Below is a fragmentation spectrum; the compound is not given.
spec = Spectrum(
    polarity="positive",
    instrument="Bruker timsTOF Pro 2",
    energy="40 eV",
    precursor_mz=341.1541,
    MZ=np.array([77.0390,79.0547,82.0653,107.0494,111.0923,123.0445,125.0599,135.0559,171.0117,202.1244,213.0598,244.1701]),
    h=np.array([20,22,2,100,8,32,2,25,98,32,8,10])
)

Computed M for [M+H]+: 341.1541 - 1.0073 = 340.1468
Formula: C16H24N2O4S, +3.4 ppm, RDBE 6 (one of 59 candidates at 10 ppm).
Annotated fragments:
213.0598 C10H13O3S+, loss of C6H12N2O
171.0117 C7H7O3S+, loss of C9H18N2O
111.0923 C6H11N2+, loss of C10H14O4S
107.0494 C7H7O+, loss of C9H18N2O3S
79.0547 C6H7+, loss of C10H18N2O4S
77.0390 C6H5+, loss of C10H20N2O4S; phenyl
Hence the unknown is Cc1cc(S(=O)(=O)N2CC(C)C(C(N)=O)C2)ccc1OC(C)C, corresponding to C16H24N2O4S.
